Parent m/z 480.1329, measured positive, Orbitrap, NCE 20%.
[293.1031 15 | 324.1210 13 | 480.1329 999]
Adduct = [M+H]+
Neutral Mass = 479.1263
Formula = C23H21N5O5S
Rdbe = 16
Class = Diazines / Pyrimidines and pyrimidine derivatives
Name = Avosentan
Smiles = O(C)c1nc(-c2ccncc2)nc(NS(=O)(=O)c2ccc(C)cn2)c1Oc1ccccc1OC
